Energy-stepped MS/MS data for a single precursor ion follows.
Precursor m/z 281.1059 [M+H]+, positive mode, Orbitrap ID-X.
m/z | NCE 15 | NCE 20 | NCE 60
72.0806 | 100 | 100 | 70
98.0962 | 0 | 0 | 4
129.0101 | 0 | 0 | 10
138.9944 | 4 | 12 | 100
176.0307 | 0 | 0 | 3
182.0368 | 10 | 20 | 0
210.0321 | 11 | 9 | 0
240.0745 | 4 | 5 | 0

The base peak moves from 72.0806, C4H10N+, at the lowest energy to 138.9944, C7H4ClO+, at the highest.
FRAGMENTS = 210.0321 C10H9ClNO2+; 182.0368 C9H9ClNO+; 138.9944 C7H4ClO+; 72.0806 C4H10N+
FORMULA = C14H17ClN2O2
SMILES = CC(NC(=O)c1ccc(Cl)cc1)C(=O)N1CCCC1
